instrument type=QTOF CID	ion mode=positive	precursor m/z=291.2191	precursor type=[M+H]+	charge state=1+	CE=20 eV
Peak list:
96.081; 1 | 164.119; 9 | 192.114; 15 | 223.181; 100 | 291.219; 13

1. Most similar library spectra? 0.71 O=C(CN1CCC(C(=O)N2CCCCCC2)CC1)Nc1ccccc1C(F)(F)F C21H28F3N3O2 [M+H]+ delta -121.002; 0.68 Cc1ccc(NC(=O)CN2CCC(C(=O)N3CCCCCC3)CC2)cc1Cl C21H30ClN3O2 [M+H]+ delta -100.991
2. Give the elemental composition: C16H26N4O
3. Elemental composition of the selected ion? C16H27N4O+
4. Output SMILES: O=C(CN1CCCCC1c1ncc[nH]1)NC1CCCCC1
